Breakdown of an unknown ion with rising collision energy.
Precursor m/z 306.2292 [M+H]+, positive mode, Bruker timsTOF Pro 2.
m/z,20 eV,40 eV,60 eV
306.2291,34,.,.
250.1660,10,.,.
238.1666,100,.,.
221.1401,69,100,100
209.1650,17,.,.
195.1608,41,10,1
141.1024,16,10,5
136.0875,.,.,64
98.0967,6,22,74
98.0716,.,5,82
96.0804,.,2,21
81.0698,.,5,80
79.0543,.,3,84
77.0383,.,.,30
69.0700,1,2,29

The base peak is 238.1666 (C11H20N5O+) when the collision energy is low and 221.1401 (C11H17N4O+) when it is high.
Molecular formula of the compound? C16H27N5O
Candidate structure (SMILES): n1c(C)nc(C)n1CC1CCCN(C(=O)NCC=C(C)C)C1
